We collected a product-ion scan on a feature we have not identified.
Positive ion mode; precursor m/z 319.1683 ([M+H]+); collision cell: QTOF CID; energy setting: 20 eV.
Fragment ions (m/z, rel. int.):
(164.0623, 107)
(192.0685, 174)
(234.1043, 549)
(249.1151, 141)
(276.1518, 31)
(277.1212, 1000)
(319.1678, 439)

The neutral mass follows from [M+H]+ as 319.1683 - 1.0073 = 318.1610 Da.
Within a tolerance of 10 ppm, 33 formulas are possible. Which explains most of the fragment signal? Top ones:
C7H21ClF2N10 +0.9 ppm, 91%
C14H26N2O4S -1.0 ppm, 95%
C15H19FN6O +1.8 ppm, 100%
C18H18N6 +5.4 ppm, 100%
C10H22N8O2S +7.5 ppm, 100%
Fragment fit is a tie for C15H19FN6O and C18H18N6. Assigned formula C15H19FN6O (+1.8 ppm, RDBE 9).
Peak-by-peak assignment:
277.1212 C12H14FN6O+, loss of propene (C3H6)
192.0685 C8H7FN5+, loss of C7H13NO
Candidate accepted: CC(C)n1nnnc1-c1ccc(NCC(=O)NC2CC2)cc1F, C15H19FN6O.
